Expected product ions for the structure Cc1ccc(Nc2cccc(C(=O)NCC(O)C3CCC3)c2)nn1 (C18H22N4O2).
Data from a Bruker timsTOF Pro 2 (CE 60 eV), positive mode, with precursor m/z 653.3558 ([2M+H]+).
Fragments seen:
184.088	13	C11H10N3+
212.082	100	C12H10N3O+
229.109	7	C12H13N4O+
230.093	8
309.171	6	C18H21N4O+
327.183	13	C18H23N4O2+
